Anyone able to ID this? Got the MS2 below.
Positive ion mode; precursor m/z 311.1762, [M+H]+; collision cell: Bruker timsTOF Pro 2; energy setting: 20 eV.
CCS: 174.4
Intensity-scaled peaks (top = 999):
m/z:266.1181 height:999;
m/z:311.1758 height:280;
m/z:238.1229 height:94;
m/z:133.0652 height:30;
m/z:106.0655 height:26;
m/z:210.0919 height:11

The [M+H]+ assignment implies a neutral mass of 311.1762 - 1.0073 = 310.1689 Da.
Of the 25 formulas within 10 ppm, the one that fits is C19H22N2O2 (+2.6 ppm, RDBE 10).
Assign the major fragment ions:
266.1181 C17H16NO2+, loss of dimethylamine or ethylamine (C2H7N)
238.1229 C16H16NO+, loss of C3H7NO
Solution: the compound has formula C19H22N2O2 and SMILES CCNCc1ccccc1NC(=O)C1CCOc2ccccc21.
